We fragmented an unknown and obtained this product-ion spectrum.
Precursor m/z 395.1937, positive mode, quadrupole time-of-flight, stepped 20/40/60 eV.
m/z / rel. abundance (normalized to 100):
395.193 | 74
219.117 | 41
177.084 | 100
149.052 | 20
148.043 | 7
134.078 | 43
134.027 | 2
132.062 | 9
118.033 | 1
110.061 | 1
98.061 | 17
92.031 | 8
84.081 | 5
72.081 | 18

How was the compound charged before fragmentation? [M+H]+
What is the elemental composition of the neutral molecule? C16H28F2N4O3S
Substructures: tertiary amine, sulfonamide, urea, piperidine, pyrrolidine
Elucidated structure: O=C(NC1CCN(CC(F)F)C1)N1CCC(S(=O)(=O)N2CCCC2)CC1
Which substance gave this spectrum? N-[1-(2,2-difluoroethyl)pyrrolidin-3-yl]-4-(pyrrolidine-1-sulfonyl)piperidine-1-carboxamide
